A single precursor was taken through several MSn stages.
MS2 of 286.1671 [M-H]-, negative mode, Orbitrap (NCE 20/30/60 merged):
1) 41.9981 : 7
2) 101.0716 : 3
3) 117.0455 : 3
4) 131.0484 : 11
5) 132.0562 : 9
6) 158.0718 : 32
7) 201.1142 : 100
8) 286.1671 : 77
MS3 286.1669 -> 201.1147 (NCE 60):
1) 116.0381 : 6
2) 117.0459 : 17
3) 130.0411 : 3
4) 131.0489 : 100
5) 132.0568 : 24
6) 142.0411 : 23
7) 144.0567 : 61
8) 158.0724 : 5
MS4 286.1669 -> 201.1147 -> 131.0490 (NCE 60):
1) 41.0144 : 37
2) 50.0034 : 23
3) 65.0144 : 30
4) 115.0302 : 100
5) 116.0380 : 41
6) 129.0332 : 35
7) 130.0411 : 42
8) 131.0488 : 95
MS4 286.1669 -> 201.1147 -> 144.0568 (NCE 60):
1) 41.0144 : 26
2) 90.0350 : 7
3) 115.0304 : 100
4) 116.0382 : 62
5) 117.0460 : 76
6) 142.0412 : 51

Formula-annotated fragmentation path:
C15H20N5O- -(C4H7NO)-> C11H13N4- -(C4H8N)-> C7H5N3-
C15H20N5O- -(C4H7NO)-> C11H13N4- -(C3H7N)-> C8H6N3-
formula: C15H21N5O
smiles: CN(C)CC(=O)N1CCN(c2cccc3[nH]cnc23)CC1
